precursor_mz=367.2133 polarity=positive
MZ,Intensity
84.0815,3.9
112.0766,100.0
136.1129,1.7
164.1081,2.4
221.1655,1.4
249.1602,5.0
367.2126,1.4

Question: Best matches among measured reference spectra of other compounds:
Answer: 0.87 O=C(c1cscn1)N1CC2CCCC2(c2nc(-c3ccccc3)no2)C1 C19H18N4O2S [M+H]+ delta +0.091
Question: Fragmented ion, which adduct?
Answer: [M+H]+
Question: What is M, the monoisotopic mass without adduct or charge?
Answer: 366.2056
Question: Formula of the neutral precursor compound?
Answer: C21H26N4O2
Question: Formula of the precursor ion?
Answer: C21H27N4O2+
Question: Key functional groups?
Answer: lactam, tertiary amine, benzene ring, pyrrolidine
Question: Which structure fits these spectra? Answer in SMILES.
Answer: O=C1CCCN1CCN1CC2CCCC2(c2nc(-c3ccccc3)no2)C1
Question: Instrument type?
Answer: Bruker timsTOF Pro 2
Question: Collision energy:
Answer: 40 eV
Question: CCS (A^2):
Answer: 188.4
